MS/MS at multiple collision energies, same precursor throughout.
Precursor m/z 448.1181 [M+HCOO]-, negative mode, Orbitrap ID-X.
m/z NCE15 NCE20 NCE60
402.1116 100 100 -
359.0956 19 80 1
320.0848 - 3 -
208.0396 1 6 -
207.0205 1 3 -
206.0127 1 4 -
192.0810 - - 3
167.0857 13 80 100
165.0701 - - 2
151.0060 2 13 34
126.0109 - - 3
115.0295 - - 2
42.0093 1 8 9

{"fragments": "402.1116 C22H17ClN5O-", "formula": "C22H18ClN5O", "smiles": "O=C(NCc1nnnn1-c1ccc(Cl)cc1)C(c1ccccc1)c1ccccc1"}
